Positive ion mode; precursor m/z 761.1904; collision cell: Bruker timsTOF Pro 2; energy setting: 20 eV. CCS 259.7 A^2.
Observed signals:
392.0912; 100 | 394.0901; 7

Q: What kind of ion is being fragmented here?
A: [2M+Na]+
Q: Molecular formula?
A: C18H18F3NO2S
